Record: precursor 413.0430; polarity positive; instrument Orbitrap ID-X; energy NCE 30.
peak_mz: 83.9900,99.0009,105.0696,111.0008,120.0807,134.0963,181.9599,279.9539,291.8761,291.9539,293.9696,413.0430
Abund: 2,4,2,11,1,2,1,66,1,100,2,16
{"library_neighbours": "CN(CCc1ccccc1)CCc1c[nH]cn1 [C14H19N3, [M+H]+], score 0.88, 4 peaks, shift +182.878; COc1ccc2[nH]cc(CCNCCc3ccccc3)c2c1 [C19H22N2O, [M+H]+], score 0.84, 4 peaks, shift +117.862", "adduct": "[M+H]+", "formula": "C19H17BrN4S", "precursor_ion": "C19H18BrN4S+", "fragments": "291.9539 C11H7BrN3S+; 279.9539 C10H7BrN3S+", "smiles": "Brc1ccc(-c2nnc3sc(CNCCc4ccccc4)cn23)cc1"}
